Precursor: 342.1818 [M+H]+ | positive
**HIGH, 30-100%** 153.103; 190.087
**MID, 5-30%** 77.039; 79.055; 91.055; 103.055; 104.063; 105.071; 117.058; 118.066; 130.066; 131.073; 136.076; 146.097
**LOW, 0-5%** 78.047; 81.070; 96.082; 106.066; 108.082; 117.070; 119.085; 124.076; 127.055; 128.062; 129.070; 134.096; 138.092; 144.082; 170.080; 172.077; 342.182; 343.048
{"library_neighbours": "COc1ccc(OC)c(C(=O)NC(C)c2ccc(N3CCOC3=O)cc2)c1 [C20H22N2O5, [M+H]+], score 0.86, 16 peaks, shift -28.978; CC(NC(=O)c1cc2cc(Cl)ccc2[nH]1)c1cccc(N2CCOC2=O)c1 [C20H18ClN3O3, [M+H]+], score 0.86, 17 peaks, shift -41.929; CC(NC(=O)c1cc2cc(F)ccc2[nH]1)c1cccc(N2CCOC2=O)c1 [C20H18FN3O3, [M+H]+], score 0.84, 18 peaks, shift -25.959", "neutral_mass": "341.1739", "formula": "C19H23N3O3", "name": "3-[3-(1-{[(4,5,6,7-tetrahydro-1,2-benzoxazol-3-yl)methyl]amino}ethyl)phenyl]-1,3-oxazolidin-2-one", "smiles": "CC(NCc1noc2c1CCCC2)c1cccc(N2CCOC2=O)c1", "instrument": "Bruker timsTOF Pro 2", "collision_energy": "20/40/60 eV combined", "ccs": "184.8"}
